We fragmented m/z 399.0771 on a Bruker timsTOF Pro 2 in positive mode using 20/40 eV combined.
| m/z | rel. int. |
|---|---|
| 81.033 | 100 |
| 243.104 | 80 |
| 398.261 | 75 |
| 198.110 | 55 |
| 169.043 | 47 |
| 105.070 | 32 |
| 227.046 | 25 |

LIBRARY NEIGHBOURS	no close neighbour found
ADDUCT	[M+H]+
CANDIDATE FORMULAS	C17H19ClN2O5S (-1.2 ppm), C17H16ClF5O3 (-2.5 ppm), C20H18ClF3OS (-5.2 ppm), C18H11FN4O6 (+8.9 ppm); 235 CHNOPSFCl formulas within 10 ppm
FORMULA	C17H19ClN2O5S
FRAGMENTS	81.033 C5H5O+
GROUPS	lactam; methoxy; sulfonamide; benzene ring; furan; aryl chloride
SMILES	COCCN(Cc1ccco1)S(=O)(=O)c1cc2c(cc1Cl)CCC(=O)N2
